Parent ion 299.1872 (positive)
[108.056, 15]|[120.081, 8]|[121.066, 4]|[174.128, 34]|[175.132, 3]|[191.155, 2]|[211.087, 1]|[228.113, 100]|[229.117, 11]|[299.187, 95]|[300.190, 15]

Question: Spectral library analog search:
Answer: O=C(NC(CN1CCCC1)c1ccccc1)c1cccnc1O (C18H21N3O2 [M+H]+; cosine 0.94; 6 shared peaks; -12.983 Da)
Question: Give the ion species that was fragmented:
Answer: [M+H]+
Question: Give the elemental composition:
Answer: C17H22N4O
Question: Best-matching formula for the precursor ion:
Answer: C17H23N4O+
Question: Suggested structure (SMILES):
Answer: O=C(Cc1ccn[nH]1)NC(CN1CCCC1)c1ccccc1
Question: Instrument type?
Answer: Bruker timsTOF Pro 2
Question: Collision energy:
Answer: 20 eV
Question: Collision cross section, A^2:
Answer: 172.8
